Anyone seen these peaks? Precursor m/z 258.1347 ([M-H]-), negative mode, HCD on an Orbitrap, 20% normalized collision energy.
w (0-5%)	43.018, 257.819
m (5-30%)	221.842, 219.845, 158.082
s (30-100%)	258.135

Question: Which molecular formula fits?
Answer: C12H21NO5
Question: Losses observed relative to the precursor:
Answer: C5H8O2 (a Boc group, as isobutene + CO2) to 158.082
Question: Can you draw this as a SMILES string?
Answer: CC(C)(C)OC(=O)N1CC(C(=O)O)OC(C)(C)C1
